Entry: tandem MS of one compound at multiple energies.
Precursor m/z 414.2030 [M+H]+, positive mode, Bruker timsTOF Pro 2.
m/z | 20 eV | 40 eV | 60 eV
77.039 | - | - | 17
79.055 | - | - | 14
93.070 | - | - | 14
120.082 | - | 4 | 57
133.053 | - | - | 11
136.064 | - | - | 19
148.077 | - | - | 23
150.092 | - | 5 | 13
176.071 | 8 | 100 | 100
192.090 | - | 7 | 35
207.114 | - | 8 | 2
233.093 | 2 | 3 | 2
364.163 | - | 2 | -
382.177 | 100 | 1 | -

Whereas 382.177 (C21H24N3O4+) is the most intense fragment under gentle conditions, 176.071 (C10H10NO2+) prevails under harsh ones.
fragments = 382.177 C21H24N3O4+; 192.090 C10H12N2O2+; 176.071 C10H10NO2+; 150.092 C9H12NO+; 148.077 C9H10NO+; 136.064 C7H8N2O+; 133.053 C8H7NO+; 120.082 C8H10N+
formula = C22H27N3O5
smiles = c1(C)[nH]c(C(=O)Nc2ccc(OC)c(N3CCCC3=O)c2)c(CCC)c1C(=O)OC
